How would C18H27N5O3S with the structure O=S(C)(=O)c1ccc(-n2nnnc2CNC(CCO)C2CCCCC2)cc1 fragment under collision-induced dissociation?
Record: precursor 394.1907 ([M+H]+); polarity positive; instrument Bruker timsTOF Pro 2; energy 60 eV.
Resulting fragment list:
strong (>30%): 81.0711 95.0865 126.1287
medium (5-30%): 79.0553 88.0767 123.1176 131.0609
weak (<5%): 77.0400 93.0713 118.0536 130.0540 225.0448
Ion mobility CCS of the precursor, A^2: 203.6
